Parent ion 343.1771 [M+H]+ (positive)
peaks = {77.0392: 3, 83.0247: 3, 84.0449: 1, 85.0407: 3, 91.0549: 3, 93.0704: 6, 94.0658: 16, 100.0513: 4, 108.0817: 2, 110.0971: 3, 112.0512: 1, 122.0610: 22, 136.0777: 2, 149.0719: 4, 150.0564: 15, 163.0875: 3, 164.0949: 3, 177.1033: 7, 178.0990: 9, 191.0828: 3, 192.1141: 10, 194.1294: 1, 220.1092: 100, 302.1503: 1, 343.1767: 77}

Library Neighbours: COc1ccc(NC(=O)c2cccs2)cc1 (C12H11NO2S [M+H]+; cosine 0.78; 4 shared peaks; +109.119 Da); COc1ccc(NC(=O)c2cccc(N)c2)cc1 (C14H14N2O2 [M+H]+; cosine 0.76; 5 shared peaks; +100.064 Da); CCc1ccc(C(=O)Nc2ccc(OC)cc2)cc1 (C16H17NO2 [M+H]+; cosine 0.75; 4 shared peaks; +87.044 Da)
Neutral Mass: 342.1692
Formula: C18H22N4O3
Smiles: Cc1nnc(C23CCCC2CN(C(=O)c2oc(C4CC4)nc2C)C3)o1
Instrument: Bruker timsTOF Pro 2
Collision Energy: stepped 20/40/60 eV
Ccs: 182.7
